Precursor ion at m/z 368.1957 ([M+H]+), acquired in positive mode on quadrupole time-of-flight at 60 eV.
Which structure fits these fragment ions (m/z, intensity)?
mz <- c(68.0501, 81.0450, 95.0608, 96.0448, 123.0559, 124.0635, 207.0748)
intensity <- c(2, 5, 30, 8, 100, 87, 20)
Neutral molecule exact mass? 367.1871
Exercise: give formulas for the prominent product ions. 124.0635 C6H8N2O+, 123.0559 C6H7N2O+, 95.0608 C5H7N2+
Which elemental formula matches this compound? C19H24F3N3O
Substructures: tertiary amine, benzene ring, pyrrolidine, pyrazole, trifluoromethyl
Proposed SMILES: C1CN(Cc2c(C)nn(C)c2OCC(F)(F)F)CC1Cc1ccccc1
Name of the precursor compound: 4-[(3-benzylpyrrolidin-1-yl)methyl]-1,3-dimethyl-5-(2,2,2-trifluoroethoxy)-1H-pyrazole
